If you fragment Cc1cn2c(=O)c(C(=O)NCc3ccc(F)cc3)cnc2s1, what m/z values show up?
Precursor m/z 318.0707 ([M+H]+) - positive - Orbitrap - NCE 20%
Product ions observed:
318.071 12 C15H13FN3O2S+
211.017 99
193.007 18 C8H5N2O2S+
109.045 100 C7H6F+
